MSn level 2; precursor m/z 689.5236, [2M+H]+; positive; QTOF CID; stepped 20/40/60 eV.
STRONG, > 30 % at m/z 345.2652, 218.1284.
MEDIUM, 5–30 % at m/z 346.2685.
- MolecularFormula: C20H32N4O
- Unsaturation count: 7
- Proposed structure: N1(c2ccncc2)CCC(CNC(=O)N(CC2CCC2)C(C)C)CC1
